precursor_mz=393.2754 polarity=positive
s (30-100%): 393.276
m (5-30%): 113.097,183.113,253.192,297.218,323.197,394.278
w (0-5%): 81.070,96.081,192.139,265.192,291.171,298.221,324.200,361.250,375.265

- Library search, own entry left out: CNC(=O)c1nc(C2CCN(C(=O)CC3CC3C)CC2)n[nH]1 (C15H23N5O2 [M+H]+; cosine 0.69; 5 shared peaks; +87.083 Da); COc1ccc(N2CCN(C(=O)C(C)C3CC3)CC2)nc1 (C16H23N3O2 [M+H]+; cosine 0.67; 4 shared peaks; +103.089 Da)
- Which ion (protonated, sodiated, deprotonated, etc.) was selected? [M+H]+
- Exact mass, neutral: 392.2675
- Deduce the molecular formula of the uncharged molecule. C22H36N2O4
- SMILES: COC(C(=O)N1CCOC2(CCN(C(=O)C(C)C3CC3)CC2)C1)C1CCCC1
- Which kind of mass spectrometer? Bruker timsTOF Pro 2
- Which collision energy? 20 eV
- Collision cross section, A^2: 201.3
